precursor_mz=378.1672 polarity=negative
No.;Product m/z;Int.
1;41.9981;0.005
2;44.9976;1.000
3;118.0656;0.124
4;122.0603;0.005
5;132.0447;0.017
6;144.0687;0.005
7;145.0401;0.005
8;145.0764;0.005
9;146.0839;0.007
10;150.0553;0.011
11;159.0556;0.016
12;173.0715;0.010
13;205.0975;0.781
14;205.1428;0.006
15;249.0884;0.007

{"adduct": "[M+HCOO]-", "candidate_formulas": "C17H23N3O4 (+0.4 ppm), C12H24ClN7O2 (+3.0 ppm), C10H20F5N7 (-3.1 ppm), C12H23F4N3O3 (+4.3 ppm), C18H24FN3S (+4.5 ppm); 17 CHNOPSFCl formulas within 5 ppm", "formula": "C17H23N3O4", "precursor_ion": "C18H24N3O6-", "fragments": "205.0975 C11H13N2O2-, 118.0656 C8H8N-, 44.9976 CHO2-", "rdbe": "8", "smiles": "C1COCCC1NC(=O)Nc1ccc2c(c1)CN(C(=O)OC)CC2", "instrument": "Orbitrap ID-X", "collision_energy": "60% (normalized)"}
